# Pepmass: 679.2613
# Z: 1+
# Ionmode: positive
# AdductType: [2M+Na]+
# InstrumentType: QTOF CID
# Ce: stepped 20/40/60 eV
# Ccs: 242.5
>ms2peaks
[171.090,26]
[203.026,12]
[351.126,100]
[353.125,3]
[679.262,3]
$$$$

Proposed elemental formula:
C17H20N4OS
Annotate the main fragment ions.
203.026 C8H8N2NaOS+
Rings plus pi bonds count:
10
What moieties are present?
urea; thioether; pyridine
Which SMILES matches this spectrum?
CCSc1ccc(NC(=O)N(Cc2ccccn2)C2CC2)cn1
